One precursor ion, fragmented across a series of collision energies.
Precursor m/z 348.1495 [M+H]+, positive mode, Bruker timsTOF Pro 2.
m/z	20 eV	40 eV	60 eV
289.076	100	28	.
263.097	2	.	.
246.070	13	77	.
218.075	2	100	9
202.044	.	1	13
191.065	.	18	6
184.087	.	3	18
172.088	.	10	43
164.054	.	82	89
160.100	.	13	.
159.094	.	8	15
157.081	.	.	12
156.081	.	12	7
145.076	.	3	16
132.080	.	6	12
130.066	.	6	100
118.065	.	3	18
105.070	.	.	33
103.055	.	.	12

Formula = C16H21N5O2S
Smiles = c1nnc(SCC(=O)NC(=O)NCCC)n1-c1ccc(C)cc1C
